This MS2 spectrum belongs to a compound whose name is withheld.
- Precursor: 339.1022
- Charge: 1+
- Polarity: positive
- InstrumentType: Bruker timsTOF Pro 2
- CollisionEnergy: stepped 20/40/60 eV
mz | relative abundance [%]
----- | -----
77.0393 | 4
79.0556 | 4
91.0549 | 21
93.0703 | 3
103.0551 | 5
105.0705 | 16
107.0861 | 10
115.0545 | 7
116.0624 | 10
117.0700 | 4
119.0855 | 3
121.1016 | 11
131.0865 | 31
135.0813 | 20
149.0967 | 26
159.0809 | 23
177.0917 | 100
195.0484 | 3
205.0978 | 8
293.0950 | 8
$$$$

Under [M+H]+, neutral M equals 339.1022 - 1.0073 = 338.0949 Da.
Formula: C15H18N2O5S, +3.8 ppm, RDBE 8 (one of 92 candidates at 10 ppm).
Fragment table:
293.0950 C14H17N2O3S+, loss of formic acid (or H2O + CO) (CH2O2)
177.0917 C11H13O2+, loss of C4H6N2O3S
159.0809 C11H11O+, loss of C4H8N2O4S
149.0967 C10H13O+, loss of C5H6N2O4S
135.0813 C9H11O+, loss of C6H8N2O4S
131.0865 C10H11+, loss of C5H8N2O5S
121.1016 C9H13+, loss of C6H6N2O5S
116.0624 C9H8+, loss of C6H11N2O5S
91.0549 C7H7+, loss of C8H12N2O5S; benzyl/tropylium
Fragment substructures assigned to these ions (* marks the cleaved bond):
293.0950 *Cc1c(C)cc(C)c(S(=O)(=O)Nc2cnoc2C)c1C
177.0917 *c1c(C)cc(C)c(CC(=O)O)c1C
159.0809 *C(=O)Cc1c(C)cc(C)c(*)c1C
131.0865 *Cc1c(C)cc(C)c(*)c1C
Taken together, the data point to 2-{2,4,6-trimethyl-3-[(5-methyl-1,2-oxazol-4-yl)sulfamoyl]phenyl}acetic acid (C15H18N2O5S; Cc1cc(C)c(S(=O)(=O)Nc2cnoc2C)c(C)c1CC(=O)O).
